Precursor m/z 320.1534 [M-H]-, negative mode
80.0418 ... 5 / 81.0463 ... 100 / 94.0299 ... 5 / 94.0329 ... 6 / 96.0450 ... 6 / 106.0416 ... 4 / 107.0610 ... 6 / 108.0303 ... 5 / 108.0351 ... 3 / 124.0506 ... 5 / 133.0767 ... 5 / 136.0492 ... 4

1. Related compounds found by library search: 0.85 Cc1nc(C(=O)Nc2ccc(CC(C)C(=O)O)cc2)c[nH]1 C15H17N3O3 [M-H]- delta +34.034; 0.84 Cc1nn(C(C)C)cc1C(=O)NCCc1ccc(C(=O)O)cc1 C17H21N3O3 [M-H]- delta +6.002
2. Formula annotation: C15H20FN5O2
3. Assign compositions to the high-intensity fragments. 133.0767 C8H9N2-; 124.0506 C5H6N3O-; 107.0610 C6H7N2-; 96.0450 C5H6NO-; 81.0463 C4H5N2-
4. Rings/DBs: 8
5. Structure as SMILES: c1[nH]c(C)nc1C(=O)NCC1CC(F)CN1Cc1cc(C)no1
6. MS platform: Bruker timsTOF Pro 2
7. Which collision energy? 60 eV
8. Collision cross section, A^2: 174.5
